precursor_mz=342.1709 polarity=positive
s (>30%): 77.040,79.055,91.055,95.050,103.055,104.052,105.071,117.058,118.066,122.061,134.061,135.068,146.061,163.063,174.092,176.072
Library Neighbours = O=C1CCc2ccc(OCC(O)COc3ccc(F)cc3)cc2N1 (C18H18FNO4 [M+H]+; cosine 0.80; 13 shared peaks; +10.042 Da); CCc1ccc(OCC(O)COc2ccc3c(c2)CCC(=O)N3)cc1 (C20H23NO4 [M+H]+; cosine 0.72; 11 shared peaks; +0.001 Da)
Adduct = [M+H]+
Candidate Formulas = C20H23NO4 (+2.7 ppm), C10H22ClF2N9 (-5.4 ppm), C20H24ClN3 (-6.6 ppm), C10H25Cl2N9 (+7.7 ppm), C18H22F3NO2 (+9.8 ppm); 41 CHNOPSFCl formulas within 10 ppm
Formula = C20H23NO4
Groups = lactam, alcohol, benzene ring
Smiles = c1(OCC(O)COc2ccc3c(c2)NC(=O)CC3)cccc(CC)c1
Instrument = Bruker timsTOF Pro 2
Collision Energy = 60 eV
Ccs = 175.4
